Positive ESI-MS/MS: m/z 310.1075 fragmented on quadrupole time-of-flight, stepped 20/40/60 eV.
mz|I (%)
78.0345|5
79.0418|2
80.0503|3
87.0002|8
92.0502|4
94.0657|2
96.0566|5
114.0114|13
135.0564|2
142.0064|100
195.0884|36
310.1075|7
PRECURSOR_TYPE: [M+H]+. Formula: C13H16ClN5O2. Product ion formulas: 195.0884 C8H11N4O2+; 142.0064 C6H5ClNO+; 114.0114 C5H5ClN+. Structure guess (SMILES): COC1CN(C(=O)c2cc(Cl)cn2C)CC1c1c[nH]nn1.
